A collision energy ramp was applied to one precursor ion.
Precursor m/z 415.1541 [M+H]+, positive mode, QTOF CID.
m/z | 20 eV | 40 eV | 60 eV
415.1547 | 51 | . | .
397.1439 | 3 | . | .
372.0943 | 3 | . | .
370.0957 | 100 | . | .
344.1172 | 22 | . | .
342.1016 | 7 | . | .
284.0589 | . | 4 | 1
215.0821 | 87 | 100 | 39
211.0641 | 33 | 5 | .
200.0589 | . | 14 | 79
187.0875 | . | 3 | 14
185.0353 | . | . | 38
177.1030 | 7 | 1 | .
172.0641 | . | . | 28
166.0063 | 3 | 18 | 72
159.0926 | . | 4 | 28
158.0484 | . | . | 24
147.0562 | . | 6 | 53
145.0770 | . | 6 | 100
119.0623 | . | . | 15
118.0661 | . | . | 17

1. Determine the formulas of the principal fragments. 370.0957 C19H17ClN3O3+, 344.1172 C18H19ClN3O2+, 215.0821 C12H11N2O2+, 211.0641 C10H12ClN2O+, 187.0875 C11H11N2O+, 185.0353 C10H5N2O2+, 166.0063 C8H5ClNO+, 159.0926 C10H11N2+
2. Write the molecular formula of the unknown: C21H23ClN4O3
3. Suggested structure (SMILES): CCNC(=O)c1ccc(Cl)cc1NCC(=O)N1c2ccccc2NC(=O)CC1C
